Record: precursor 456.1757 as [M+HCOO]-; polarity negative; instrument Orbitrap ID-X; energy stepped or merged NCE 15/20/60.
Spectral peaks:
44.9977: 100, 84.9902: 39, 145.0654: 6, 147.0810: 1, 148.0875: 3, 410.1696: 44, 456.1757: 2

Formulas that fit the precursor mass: C11H26F4N7O3P (+1.0 ppm), C20H24F3N3O3 (+1.3 ppm), C15H28ClF2N7S (-2.1 ppm); 55 CHNOPSFCl formulas within 5 ppm
Which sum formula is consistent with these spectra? C20H24F3N3O3
Can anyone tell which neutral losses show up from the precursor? CH2O2 (formic acid from the adduct) to 410.1696
Compound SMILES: Cc1c(CCC(=O)NC2(c3cccc(OC(F)(F)F)c3)CCOCC2)cnn1C
